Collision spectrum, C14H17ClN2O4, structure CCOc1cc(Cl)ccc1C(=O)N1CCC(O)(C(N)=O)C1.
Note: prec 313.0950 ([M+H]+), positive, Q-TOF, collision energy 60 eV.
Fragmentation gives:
154.9900/100.0 = C7H4ClO2+,98.9998/94.5 = C5H4Cl+,126.9949/49.5 = C6H4ClO+,91.0544/34.1 = C7H7+,72.9836/23.4,165.0108/14.0 = C9H6ClO+,120.0568/13.1,102.0463/10.9 = C8H6+,101.0391/7.6 = C8H5+,119.0496/5.1 = C8H7O+,137.0167/4.0 = C8H6Cl+
Ion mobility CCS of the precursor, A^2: 169.6
